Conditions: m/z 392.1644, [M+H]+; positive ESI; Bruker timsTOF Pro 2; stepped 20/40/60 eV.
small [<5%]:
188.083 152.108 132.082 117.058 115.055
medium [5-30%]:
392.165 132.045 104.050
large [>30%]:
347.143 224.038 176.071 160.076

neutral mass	391.1566
precursor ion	C19H26N3O4S+
fragments	347.143 C18H23N2O3S+, 224.038 C10H10NO3S+, 160.076 C10H10NO+, 132.045 C8H6NO+, 104.050 C7H6N+
neutral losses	CH3NO (formamide (or NH3 + CO)) to 347.143
formula	C19H25N3O4S
rdbe	9
groups	amide; lactam; sulfonamide; benzene ring; pyrrolidine
smiles	NC(=O)C1CC2CCCCC2N1S(=O)(=O)c1ccc(N2CCCC2=O)cc1
